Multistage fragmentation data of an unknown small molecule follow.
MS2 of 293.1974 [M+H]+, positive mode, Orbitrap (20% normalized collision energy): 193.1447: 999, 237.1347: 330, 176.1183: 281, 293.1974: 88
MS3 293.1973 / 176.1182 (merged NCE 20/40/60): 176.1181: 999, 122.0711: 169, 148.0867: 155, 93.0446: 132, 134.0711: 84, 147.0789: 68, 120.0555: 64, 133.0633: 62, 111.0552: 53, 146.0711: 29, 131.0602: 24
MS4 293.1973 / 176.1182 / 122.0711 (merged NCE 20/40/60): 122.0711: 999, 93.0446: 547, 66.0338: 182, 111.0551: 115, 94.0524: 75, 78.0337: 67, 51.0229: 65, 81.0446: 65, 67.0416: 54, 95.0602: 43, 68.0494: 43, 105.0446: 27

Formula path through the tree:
C15H25N4O2+, minus C5H11NO2 gives C10H14N3+, minus C4H6 gives C6H8N3+
Determine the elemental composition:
C15H24N4O2
Enter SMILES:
C1(NC(=O)OC(C)(C)C)CCCN(c2ncccc2N)C1
Any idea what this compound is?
tert-butyl (1-(3-aminopyridin-2-yl)piperidin-3-yl)carbamate
